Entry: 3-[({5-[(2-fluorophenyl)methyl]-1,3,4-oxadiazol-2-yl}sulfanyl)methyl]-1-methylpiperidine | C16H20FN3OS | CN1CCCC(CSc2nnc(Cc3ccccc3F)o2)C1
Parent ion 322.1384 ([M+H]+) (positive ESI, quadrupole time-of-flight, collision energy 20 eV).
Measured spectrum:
strong (>30%): 112.1125 144.0844 187.0902 322.1387
